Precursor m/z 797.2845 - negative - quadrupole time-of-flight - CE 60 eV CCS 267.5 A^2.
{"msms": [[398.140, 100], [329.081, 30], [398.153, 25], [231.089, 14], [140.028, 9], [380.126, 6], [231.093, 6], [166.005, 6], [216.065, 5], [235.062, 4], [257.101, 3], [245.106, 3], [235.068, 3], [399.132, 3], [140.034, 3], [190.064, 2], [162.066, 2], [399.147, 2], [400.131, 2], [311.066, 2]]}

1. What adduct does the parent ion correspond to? [2M-H]-
2. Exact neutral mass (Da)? 399.1462
3. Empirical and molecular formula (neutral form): C20H22ClN5O2
4. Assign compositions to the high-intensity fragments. 140.028 C7H7ClN-
5. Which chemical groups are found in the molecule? amide; aniline nitrogen; benzene ring; pyridine; piperazine; pyrazole; aryl chloride
6. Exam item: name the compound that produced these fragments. 4-[4-(5-chloro-2-methylphenyl)piperazine-1-carbonyl]-1,6-dimethyl-1H,2H,3H-pyrazolo[3,4-b]pyridin-3-one
7. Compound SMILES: Cc1cc(C(=O)N2CCN(c3cc(Cl)ccc3C)CC2)c2c(=O)[nH]n(C)c2n1
